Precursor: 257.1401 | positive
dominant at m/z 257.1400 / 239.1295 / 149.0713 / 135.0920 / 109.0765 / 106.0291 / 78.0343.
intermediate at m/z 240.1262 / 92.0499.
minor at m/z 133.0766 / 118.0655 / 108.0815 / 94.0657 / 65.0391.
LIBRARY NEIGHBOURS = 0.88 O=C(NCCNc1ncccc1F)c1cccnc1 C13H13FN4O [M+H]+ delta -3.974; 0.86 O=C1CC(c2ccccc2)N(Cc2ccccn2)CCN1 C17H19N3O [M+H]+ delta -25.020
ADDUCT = [M+H]+
CANDIDATE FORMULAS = C6H18ClFN8 (+0.5 ppm), C14H16N4O (+1.6 ppm), C10H21FO6 (+2.4 ppm), C11H17FN4O2 (-2.9 ppm), C11H22F2O2S (+7.7 ppm); 14 CHNOPSFCl formulas within 10 ppm
FORMULA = C14H16N4O
FRAGMENTS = 239.1295 C14H15N4+; 149.0713 C8H9N2O+; 135.0920 C8H11N2+; 109.0765 C6H9N2+; 106.0291 C6H4NO+; 92.0499 C6H6N+; 78.0343 C5H4N+
RDBE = 9
SMILES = Cc1ccnc(NCCNC(=O)c2cccnc2)c1
NAME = N-{2-[(4-methylpyridin-2-yl)amino]ethyl}pyridine-3-carboxamide
INSTRUMENT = Bruker timsTOF Pro 2
COLLISION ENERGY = 20/40/60 eV combined
CCS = 160.8
